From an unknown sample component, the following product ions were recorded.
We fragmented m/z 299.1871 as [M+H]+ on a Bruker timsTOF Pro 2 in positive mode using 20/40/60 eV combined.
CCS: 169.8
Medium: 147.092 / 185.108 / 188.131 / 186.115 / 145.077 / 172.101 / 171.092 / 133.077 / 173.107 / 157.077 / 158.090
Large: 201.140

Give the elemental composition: C17H22N4O
Structure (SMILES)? CCc1nnc(CN2CCN(CC3CC3)c3ccccc32)o1
